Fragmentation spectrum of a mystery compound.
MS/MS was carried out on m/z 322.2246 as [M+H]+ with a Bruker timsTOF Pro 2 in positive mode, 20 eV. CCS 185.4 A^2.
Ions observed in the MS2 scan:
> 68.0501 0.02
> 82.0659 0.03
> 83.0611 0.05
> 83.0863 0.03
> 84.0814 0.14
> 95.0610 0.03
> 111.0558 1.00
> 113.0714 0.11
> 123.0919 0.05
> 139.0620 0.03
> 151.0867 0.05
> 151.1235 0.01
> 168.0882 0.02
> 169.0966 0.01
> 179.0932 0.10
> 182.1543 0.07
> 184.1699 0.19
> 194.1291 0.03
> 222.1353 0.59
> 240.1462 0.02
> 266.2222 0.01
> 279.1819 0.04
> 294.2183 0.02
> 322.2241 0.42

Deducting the [M+H]+ adduct from the precursor gives 322.2246 - 1.0073 = 321.2173 Da.
Searched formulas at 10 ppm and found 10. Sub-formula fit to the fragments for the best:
C14H32N3O3P -2.5 ppm, 56%
C16H27N5O2 +2.6 ppm, 100%
C11H28ClN9 +5.3 ppm, 58%
C11H25F2N9 -8.6 ppm, 69%
The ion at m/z 240.1462 discriminates the candidates: C16H27N5O2 gives C10H18N5O2+, while C11H25F2N9 offers no subformula.
The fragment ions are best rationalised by C16H27N5O2 (delta +2.6 ppm, RDBE 6).
Peak-by-peak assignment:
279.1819 C14H23N4O2+, loss of C2H5N
222.1353 C10H16N5O+, loss of C6H12O
184.1699 C11H22NO+, loss of C5H6N4O
182.1543 C11H20NO+, loss of C5H8N4O
179.0932 C8H11N4O+, loss of C8H17NO
84.0814 C5H10N+, loss of C11H18N4O2; tetrahydropyridinium (piperidine type)
82.0659 C5H8N+, loss of C11H20N4O2
Substructures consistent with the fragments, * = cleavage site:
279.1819 *n1cc(C(=O)N2CCC(OCC3CCCC3)CC2)nn1
222.1353 *C1CCN(C(=O)c2cn(CCN)nn2)CC1
184.1699 *N1CCC(OCC2CCCC2)CC1
182.1543 *N1CCC(OCC2CCCC2)CC1
The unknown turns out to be 2-{4-[4-(cyclopentylmethoxy)piperidine-1-carbonyl]-1H-1,2,3-triazol-1-yl}ethan-1-amine; its formula is C16H27N5O2 and its SMILES is NCCn1cc(C(=O)N2CCC(OCC3CCCC3)CC2)nn1.
